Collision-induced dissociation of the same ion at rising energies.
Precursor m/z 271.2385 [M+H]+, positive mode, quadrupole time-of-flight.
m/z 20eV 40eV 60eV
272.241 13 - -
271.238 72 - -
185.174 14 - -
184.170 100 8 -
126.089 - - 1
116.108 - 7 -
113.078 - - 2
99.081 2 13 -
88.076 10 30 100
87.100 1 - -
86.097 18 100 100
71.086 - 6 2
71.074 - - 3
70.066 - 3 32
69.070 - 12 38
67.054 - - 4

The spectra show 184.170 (C11H22NO+) as the strongest signal at low energy, with 88.076 (C4H10NO+) taking its place at high energy.
1. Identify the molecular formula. C15H30N2O2
2. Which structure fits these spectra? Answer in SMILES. C1COCCN1C(C)(CC)CNC(=O)CC(C)(C)C
